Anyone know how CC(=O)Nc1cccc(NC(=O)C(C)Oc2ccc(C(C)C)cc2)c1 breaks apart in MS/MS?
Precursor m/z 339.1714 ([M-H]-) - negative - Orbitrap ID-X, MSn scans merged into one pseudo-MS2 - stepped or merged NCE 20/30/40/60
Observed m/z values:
(66.035;16); (90.035;30); (107.062;20); (108.046;61); (119.061;12); (134.098;47); (135.082;77); (145.041;14); (146.049;15); (150.056;46); (161.072;39); (203.082;100); (209.108;18); (225.140;68); (267.150;64); (339.170;19)
